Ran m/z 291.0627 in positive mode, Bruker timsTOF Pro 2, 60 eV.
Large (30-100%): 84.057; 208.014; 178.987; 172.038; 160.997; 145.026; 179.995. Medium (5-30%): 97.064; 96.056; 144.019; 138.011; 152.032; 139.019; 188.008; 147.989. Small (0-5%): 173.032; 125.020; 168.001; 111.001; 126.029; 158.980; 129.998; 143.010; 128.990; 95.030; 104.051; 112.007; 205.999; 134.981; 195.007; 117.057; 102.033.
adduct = [M+H]+
formula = C11H10ClF3N4
smiles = C(F)(F)(F)c1cc(NCc2cnnn2C)ccc1Cl
name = 4-chloro-N-[(1-methyl-1H-1,2,3-triazol-5-yl)methyl]-3-(trifluoromethyl)aniline
